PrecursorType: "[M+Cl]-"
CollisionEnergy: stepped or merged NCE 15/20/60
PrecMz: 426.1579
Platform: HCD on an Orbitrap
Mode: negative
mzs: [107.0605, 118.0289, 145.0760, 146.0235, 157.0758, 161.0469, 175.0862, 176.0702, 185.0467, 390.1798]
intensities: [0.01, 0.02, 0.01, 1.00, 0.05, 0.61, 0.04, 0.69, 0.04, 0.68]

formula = C23H25N3O3
smiles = CCC1=Nc2ccccc2N=C(NC(=O)C2CC2)C1c1ccc(OC)c(OC)c1
